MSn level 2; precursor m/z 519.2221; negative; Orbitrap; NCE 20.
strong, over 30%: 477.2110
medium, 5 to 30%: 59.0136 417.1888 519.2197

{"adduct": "[M-H]-", "formula": "C27H36O10", "fragments": "477.2110 C25H33O9-; 417.1888 C23H29O7-; 59.0136 C2H3O2-", "neutral_losses": "C2H2O (ketene) to 477.2110", "diagnostic_ions": "59.0136 = acetate or sugar cross-ring ion", "smiles": "COC(=O)C1(C)C(OC(C)=O)CC(OC(C)=O)C2(C)c3c(O)cc(C(C)C)cc3C(O)C(OC(C)=O)C12"}
